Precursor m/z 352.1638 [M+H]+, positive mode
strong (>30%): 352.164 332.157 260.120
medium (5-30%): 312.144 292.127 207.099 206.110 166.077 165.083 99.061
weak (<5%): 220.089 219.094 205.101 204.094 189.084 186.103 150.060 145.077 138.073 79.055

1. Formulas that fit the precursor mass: C18H20F3N3O (+1.9 ppm), C16H25F3NO2P (-2.8 ppm), C17H25ClF3NO (-3.3 ppm), C13H21N9OS (-7.0 ppm); 52 CHNOPSFCl formulas within 10 ppm
2. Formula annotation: C18H20F3N3O
3. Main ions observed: 332.157 C18H20F2N3O+; 260.120 C14H15FN3O+; 220.089 C11H11FN3O+; 99.061 C6H8F+
4. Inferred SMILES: Cc1cc(C)n(-c2ccc(NC(=O)C3CCC(F)(F)CC3)cc2F)n1
5. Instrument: Bruker timsTOF Pro 2
6. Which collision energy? 40 eV
7. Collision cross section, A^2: 191.2
